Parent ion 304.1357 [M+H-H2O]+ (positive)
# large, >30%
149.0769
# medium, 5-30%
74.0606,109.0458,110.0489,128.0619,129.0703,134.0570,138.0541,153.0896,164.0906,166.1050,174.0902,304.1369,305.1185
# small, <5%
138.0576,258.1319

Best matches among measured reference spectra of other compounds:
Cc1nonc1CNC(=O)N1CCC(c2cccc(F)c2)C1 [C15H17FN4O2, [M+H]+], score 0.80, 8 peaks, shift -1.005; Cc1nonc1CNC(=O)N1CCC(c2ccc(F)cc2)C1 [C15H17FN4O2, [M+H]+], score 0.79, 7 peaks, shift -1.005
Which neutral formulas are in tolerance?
C15H25F2NS2 (-2.1 ppm), C17H20FNO4 (+4.2 ppm), C13H25ClN3O2P (+5.3 ppm), C10H17F2N7O3 (+9.0 ppm); 34 CHNOPSFCl formulas within 10 ppm
Candidate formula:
C17H20FNO4
Ion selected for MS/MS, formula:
C17H19FNO3+
Structure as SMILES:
c1(C2CC(NC(=O)C3=CC(O)C(O)C(O)C3)C2)ccccc1F
Which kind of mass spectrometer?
Bruker timsTOF Pro 2
Collision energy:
stepped 20/40/60 eV
CCS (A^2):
178.4
